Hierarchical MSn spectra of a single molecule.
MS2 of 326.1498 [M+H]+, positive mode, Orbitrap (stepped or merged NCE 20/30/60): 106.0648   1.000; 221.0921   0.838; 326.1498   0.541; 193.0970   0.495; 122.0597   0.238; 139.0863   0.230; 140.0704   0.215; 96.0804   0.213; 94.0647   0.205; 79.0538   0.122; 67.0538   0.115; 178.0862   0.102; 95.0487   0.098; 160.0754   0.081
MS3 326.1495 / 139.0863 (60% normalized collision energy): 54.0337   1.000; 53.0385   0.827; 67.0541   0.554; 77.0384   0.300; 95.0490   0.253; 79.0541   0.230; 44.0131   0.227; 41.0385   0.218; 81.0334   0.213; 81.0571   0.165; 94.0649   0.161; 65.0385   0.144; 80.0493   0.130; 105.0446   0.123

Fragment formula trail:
C18H20N3O3+, minus C11H9NO2 gives C7H11N2O+
Question: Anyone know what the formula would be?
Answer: C18H19N3O3
Question: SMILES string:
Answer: c1ccccc1N1CC(C(=O)Nc2onc3c2CCCC3)CC1=O
